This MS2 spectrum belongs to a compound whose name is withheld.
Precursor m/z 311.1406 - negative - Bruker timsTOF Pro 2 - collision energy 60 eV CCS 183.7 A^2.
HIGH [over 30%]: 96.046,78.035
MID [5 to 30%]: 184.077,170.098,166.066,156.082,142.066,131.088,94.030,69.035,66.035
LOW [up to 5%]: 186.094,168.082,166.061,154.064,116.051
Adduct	[M-H]-
Neutral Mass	312.1474
Precursor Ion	C18H19N2O3-
Fragments	166.066 C12H8N-; 142.066 C10H8N-; 131.088 C10H11-; 96.046 C5H6NO-; 94.030 C5H4NO-; 78.035 C5H4N-; 69.035 C4H5O-; 66.035 C4H4N-
Formula	C18H20N2O3
Rdbe	10
Groups	amide; benzene ring; furan
Smiles	O=C(CNC(=O)c1ccc2c(c1)CCCC2)NCc1ccco1
Name	N-[(furan-2-yl)methyl]-2-[(5,6,7,8-tetrahydronaphthalen-2-yl)formamido]acetamide
